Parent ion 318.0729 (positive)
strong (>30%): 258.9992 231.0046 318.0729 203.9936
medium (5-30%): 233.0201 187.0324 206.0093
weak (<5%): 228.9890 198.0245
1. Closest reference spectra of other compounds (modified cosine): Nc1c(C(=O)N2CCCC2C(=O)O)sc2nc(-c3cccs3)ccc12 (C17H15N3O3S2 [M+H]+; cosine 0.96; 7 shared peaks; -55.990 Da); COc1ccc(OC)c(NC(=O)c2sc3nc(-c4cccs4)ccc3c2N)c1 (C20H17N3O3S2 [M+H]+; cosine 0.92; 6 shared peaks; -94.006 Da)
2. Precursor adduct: [M+H]+
3. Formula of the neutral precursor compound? C15H15N3OS2
4. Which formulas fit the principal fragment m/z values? 258.9992 C12H7N2OS2+; 233.0201 C11H9N2S2+; 231.0046 C11H7N2S2+
5. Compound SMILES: CC(C)NC(=O)c1sc2nc(-c3cccs3)ccc2c1N
6. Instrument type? Orbitrap ID-X
7. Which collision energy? stepped or merged NCE 20/45/60
